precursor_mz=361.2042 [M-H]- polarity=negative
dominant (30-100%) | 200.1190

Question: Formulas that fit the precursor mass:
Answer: C19H35FOS2 (+0.4 ppm), C22H26N4O (+2.3 ppm), C14H27F5N4O (+2.7 ppm); 36 CHNOPSFCl formulas within 10 ppm
Question: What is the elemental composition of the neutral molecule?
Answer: C22H26N4O
Question: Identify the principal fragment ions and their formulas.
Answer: 200.1190 C12H14N3-
Question: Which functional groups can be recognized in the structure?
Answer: urea; benzene ring; piperidine; imidazole
Question: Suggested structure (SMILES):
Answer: Cc1ccccc1C(C)NC(=O)N1CCC(c2nc3ccccc3[nH]2)CC1
Question: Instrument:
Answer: Bruker timsTOF Pro 2
Question: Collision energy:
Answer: 20 eV
Question: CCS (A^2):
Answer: 200.6
